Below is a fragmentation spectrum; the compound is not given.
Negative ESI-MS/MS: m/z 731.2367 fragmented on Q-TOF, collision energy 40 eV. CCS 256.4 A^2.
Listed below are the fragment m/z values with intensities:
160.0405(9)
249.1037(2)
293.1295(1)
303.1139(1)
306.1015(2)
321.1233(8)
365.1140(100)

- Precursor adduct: [2M-H]-
- Proposed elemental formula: C20H18N2O5
- Structure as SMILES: CC1Oc2c(cccc2C(=O)N2CCc3c(cccc3C(=O)O)C2)NC1=O
- Molecule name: 2-(2-methyl-3-oxo-3,4-dihydro-2H-1,4-benzoxazine-8-carbonyl)-1,2,3,4-tetrahydroisoquinoline-5-carboxylic acid
